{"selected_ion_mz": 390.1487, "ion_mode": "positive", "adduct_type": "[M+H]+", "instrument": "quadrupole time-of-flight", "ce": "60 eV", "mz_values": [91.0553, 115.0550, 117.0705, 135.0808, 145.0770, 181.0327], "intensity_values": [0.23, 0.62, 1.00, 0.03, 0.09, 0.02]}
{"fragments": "145.0770 C9H9N2+, 117.0705 C9H9+, 115.0550 C9H7+, 91.0553 C7H7+", "formula": "C19H23N3O4S", "groups": "methoxy, sulfonamide, benzene ring, pyrrolidine", "smiles": "COC1CC(c2nc(C3CC3)no2)N(S(=O)(=O)c2ccc3c(c2)CCC3)C1", "name": "3-cyclopropyl-5-[(2R,4S)-1-(2,3-dihydro-1H-indene-5-sulfonyl)-4-methoxypyrrolidin-2-yl]-1,2,4-oxadiazole"}
